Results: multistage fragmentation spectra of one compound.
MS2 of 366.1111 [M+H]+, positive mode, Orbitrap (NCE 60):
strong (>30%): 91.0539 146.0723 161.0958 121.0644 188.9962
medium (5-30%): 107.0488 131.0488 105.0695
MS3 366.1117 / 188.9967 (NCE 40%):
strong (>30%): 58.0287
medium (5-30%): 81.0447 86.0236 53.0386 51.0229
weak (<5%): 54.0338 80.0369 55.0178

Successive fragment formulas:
C16H20N3O5S+, minus C11H15NO gives C5H5N2O4S+
FORMULA	C16H19N3O5S
SMILES	COc1cccc(C2CCCN2S(=O)(=O)c2cnn(CC(=O)O)c2)c1
